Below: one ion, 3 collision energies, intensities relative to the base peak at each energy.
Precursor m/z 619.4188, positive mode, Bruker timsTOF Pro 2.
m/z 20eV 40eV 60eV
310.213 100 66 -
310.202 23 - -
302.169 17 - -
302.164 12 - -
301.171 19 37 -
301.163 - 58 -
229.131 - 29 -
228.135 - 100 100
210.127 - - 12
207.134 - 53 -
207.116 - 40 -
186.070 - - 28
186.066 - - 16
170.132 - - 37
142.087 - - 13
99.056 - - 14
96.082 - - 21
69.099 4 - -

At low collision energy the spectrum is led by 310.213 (C16H28N3O3+); at high energy, 228.135 (C10H18N3O3+) takes over.
adduct	[2M+H]+
formula	C16H27N3O3
smiles	O=C(COC1CCCCC1)N1CCCC(N2CCNC2=O)C1
